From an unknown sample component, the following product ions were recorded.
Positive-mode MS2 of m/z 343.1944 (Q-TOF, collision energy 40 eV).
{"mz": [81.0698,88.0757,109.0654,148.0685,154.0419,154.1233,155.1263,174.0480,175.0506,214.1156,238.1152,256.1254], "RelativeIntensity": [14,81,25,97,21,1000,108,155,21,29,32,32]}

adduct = [M+H]+
neutral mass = 342.1867
fragments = 256.1254 C12H16F2N3O+, 174.0480 C6H6F2N3O+, 154.1233 C9H16NO+, 148.0685 C5H8F2N3+, 88.0757 C4H10NO+
neutral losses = C4H9NO (morpholine) to 256.1254
formula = C16H24F2N4O2
rdbe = 6
groups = amide; tertiary amine; morpholine; pyrazole
smiles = O=C(CC1(N2CCOCC2)CCCC1)Nc1ccn(CC(F)F)n1
